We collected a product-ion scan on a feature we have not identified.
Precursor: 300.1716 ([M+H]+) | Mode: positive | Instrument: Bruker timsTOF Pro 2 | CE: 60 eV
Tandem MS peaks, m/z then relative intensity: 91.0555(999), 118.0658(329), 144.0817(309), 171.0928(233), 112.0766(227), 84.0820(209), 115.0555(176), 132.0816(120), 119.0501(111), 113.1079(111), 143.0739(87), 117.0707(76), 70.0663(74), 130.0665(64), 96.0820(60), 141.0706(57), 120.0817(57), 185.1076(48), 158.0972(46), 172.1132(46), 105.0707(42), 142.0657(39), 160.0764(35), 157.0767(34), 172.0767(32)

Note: [M+H]+ assumed; M = 300.1716 - 1.0073 = 299.1643 Da.
22 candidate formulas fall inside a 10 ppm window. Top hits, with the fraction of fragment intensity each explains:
C8H23FN7O2P +2.8 ppm, 83%
C17H21N3O2 +3.2 ppm, 100%
C10H18FN9O +8.3 ppm, 98%
C12H19F2N7 -8.9 ppm, 79%
Fragment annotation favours C17H21N3O2, with a +3.2 ppm error and RDBE of 9.
So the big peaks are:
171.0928 C11H11N2+, loss of C6H11NO2
144.0817 C10H10N+, loss of C7H12N2O2
143.0739 C10H9N+, loss of C7H13N2O2
132.0816 C9H10N+, loss of C8H12N2O2
118.0658 C8H8N+, loss of C9H14N2O2
113.1079 C6H13N2+, loss of C11H9NO2
112.0766 C6H10NO+, loss of C11H12N2O
91.0555 C7H7+, loss of C10H15N3O2
84.0820 C5H10N+, loss of C12H12N2O2
Substructures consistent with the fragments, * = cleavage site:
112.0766 *CCNC(=O)C(*)(C)C
91.0555 *c1ccc(C)cc1
Here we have 3,3-dimethyl-4-{[3-(4-methylphenyl)-1,2-oxazol-5-yl]methyl}piperazin-2-one, C17H21N3O2, whose SMILES is C1(=O)NCCN(Cc2cc(-c3ccc(C)cc3)no2)C1(C)C.
